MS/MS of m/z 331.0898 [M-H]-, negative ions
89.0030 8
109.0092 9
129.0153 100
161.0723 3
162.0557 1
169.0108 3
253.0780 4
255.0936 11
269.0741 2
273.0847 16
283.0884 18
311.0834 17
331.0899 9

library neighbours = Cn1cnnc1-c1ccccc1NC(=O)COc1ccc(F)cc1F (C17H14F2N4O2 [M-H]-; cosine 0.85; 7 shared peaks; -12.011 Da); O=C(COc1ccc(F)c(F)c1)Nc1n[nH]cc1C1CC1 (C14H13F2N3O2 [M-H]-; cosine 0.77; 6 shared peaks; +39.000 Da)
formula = C17H14F2N2O3
fragments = 311.0834 C17H12FN2O3-; 283.0884 C16H12FN2O2-; 273.0847 C15H11F2N2O-; 255.0936 C15H12FN2O-; 253.0780 C15H10FN2O-; 129.0153 C6H3F2O-; 109.0092 C6H2FO-; 89.0030 C6HO-
rdbe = 11
smiles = O=C(COc1cc(F)ccc1F)Nc1ccc2c(c1)CCC(=O)N2
instrument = Bruker timsTOF Pro 2
collision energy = stepped 20/40/60 eV
ccs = 192.0
